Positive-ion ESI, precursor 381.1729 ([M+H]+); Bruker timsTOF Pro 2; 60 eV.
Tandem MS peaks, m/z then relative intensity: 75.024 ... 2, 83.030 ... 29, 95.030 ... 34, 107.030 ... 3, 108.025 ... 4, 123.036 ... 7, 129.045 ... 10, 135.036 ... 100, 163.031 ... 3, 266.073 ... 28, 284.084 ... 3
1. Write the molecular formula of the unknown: C21H21FN4O2
2. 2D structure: CC(C)(O)C1CN(C(=O)c2nc(-c3ccccc3)n(-c3ccc(F)cc3)n2)C1
